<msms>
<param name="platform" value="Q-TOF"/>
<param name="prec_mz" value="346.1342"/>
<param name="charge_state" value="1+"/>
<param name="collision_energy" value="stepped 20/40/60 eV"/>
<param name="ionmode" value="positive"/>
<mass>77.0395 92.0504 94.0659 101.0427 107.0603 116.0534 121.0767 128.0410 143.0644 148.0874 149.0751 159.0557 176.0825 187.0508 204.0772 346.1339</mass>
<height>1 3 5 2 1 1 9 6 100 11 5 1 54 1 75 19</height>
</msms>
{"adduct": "[M+H]+", "neutral_mass": "345.1259", "precursor_ion": "C16H20N5O2S+", "fragments": "204.0772 C10H10N3O2+, 176.0825 C9H10N3O+, 148.0874 C8H10N3+, 143.0644 C6H11N2S+, 128.0410 C5H8N2S+", "formula": "C16H19N5O2S", "rdbe": "10", "groups": "amide; pyrazole; thiazole; pyrimidine", "smiles": "CCc1nc(NC(=O)Cc2c(C)nc3cc(=O)[nH]n3c2C)sc1C", "name": "2-{5,7-dimethyl-2-oxo-1H,2H-pyrazolo[1,5-a]pyrimidin-6-yl}-N-(4-ethyl-5-methyl-1,3-thiazol-2-yl)acetamide"}
